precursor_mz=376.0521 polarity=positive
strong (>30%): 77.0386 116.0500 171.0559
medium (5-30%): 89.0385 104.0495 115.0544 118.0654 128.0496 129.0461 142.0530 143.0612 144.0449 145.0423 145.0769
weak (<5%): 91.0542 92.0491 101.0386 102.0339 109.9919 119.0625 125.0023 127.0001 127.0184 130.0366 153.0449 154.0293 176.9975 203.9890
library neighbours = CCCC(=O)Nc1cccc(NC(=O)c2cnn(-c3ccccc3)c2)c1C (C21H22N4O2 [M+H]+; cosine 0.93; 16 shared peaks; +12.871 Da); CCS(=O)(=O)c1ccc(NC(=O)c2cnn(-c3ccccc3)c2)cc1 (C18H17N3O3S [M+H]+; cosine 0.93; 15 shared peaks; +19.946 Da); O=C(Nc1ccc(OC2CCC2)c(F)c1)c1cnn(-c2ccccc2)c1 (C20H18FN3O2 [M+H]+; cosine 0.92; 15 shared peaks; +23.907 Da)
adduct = [M+H]+
neutral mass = 375.0444
formula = C17H14ClN3O3S
precursor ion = C17H15ClN3O3S+
diagnostic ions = 77.0386 = phenyl
smiles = CS(=O)(=O)c1cc(NC(=O)c2cnn(-c3ccccc3)c2)ccc1Cl
instrument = Bruker timsTOF Pro 2
collision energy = 60 eV
ccs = 180.2
